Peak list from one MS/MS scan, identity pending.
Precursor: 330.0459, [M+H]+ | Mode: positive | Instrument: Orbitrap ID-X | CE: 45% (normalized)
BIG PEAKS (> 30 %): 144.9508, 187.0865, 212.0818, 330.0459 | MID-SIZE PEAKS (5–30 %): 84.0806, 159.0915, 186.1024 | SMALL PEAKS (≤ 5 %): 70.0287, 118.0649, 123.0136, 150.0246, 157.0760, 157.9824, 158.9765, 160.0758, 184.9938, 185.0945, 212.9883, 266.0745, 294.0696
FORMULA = C16H12ClN3OS
SMILES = C(=O)(Nc1cnc(-c2ccc(C)cc2)nc1)c1ccc(Cl)s1
